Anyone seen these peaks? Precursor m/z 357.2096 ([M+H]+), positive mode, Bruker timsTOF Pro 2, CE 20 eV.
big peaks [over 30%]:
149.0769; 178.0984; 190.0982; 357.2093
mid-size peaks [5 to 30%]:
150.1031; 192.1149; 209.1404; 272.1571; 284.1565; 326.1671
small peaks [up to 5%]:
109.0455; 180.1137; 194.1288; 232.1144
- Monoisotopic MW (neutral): 356.2012
- Precursor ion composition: C20H26FN4O+
- Peak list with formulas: 190.0982 C10H12N3O+; 178.0984 C9H12N3O+; 149.0769 C10H10F+
- Formula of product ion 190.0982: C10H12N3O+
- Seeing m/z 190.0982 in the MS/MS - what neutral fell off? C10H14FN
- Elemental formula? C20H25FN4O
- Hydrogen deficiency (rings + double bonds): 10
- Which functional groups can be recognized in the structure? lactam; secondary amine; benzene ring; pyrazole; aryl fluoride
- Molecular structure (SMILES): CN1C(=O)CCC(NC2CC(c3cccc(F)c3)C2)C1c1ccnn1C
- Name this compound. (5R,6R)-5-{[3-(3-fluorophenyl)cyclobutyl]amino}-1-methyl-6-(1-methyl-1H-pyrazol-5-yl)piperidin-2-one
